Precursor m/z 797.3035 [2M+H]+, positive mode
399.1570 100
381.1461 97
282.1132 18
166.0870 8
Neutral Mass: 398.1478
Formula: C21H22N2O6
Fragments: 399.1570 C21H23N2O6+, 166.0870 C9H12NO2+
Smiles: COc1ccc(N2CC(C(=O)NCc3cccc(C(=O)O)c3)CC2=O)cc1OC
Instrument: Bruker timsTOF Pro 2
Collision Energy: 40 eV
Ccs: 269.8
